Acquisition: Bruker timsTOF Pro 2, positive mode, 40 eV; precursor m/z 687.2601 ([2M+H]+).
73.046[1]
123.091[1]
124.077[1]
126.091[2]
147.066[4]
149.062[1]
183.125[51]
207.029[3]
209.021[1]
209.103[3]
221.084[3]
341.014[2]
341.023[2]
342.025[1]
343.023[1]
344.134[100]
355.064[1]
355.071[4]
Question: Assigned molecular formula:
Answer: C14H16F3N5O2
Question: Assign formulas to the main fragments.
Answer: 147.066 C7H7N4+
Question: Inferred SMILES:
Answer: COC1CN(C(=O)c2c[nH]c(C(F)(F)F)c2)CC1c1cn(C)nn1
